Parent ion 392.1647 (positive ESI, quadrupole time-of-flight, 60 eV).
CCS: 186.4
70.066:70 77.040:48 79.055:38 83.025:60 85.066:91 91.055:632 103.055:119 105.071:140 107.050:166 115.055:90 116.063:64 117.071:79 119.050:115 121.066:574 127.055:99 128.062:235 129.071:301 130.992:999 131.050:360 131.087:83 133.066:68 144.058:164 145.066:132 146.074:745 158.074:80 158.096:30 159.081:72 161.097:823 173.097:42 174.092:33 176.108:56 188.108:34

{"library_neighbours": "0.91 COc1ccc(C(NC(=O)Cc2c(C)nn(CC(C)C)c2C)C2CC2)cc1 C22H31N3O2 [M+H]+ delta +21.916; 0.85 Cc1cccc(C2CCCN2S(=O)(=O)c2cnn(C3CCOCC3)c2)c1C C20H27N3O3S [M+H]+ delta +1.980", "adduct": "[M+H]+", "neutral_mass": "391.1566", "formula": "C19H25N3O4S", "fragments": "161.097 C11H13O+, 130.992 C3H3N2O2S+, 91.055 C7H7+", "smiles": "COc1cccc(C2CCCN2S(=O)(=O)c2cnn(C3CCOCC3)c2)c1"}
